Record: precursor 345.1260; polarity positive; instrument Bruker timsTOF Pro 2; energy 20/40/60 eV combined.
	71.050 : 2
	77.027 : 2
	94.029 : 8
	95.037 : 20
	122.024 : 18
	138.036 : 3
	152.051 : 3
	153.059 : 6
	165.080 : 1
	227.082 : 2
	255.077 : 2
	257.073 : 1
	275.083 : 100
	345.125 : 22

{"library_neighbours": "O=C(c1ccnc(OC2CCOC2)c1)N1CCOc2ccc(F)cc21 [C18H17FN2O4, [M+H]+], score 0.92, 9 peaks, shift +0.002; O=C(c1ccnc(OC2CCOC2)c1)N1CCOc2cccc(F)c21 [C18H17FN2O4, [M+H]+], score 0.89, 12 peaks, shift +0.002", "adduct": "[M+H-H2O]+", "candidate_formulas": "C11H16F6N6O (+0.9 ppm), C17H24ClFO5 (-0.9 ppm), C18H22N2O4S (-2.0 ppm), C21H18N2O4 (+7.3 ppm); 104 CHNOPSFCl formulas within 10 ppm", "formula": "C18H22N2O4S", "smiles": "COc1cc2c(cc1OC)C(CC(=O)O)N(Cc1csc(C)n1)CC2"}
